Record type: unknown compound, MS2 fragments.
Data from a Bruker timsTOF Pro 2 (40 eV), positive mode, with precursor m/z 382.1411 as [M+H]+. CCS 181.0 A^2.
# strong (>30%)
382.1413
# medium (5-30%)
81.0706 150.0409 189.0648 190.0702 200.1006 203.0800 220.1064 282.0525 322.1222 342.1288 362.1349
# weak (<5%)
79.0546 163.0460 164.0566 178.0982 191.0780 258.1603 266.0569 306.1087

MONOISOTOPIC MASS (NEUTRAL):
381.1334
Composition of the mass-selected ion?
C15H23F3N3O3S+
Give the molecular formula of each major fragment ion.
362.1349 C15H22F2N3O3S+; 342.1288 C15H21FN3O3S+; 322.1222 C15H20N3O3S+; 282.0525 C9H11F3N3O2S+; 220.1064 C9H13F3N3+; 203.0800 C9H10F3N2+; 191.0780 C8H10F3N2+; 81.0706 C6H9+
Neutral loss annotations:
FH (hydrogen fluoride) to 362.1349
Identify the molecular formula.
C15H22F3N3O3S
In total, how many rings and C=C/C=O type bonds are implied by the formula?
5
Proposed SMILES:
O=S(=O)(CC1CCCCO1)NCC1CCc2nc(C(F)(F)F)cn2C1
State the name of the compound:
1-(oxan-2-yl)-N-{[2-(trifluoromethyl)-5H,6H,7H,8H-imidazo[1,2-a]pyridin-6-yl]methyl}methanesulfonamide
